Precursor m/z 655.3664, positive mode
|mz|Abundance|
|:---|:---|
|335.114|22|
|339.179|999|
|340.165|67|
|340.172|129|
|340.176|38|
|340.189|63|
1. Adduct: [2M+Na]+
2. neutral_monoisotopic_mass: 316.1899
3. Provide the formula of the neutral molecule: C17H24N4O2
4. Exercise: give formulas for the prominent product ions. 339.179 C17H24N4NaO2+
5. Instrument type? Bruker timsTOF Pro 2
6. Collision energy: 20 eV
7. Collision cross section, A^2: 252.8
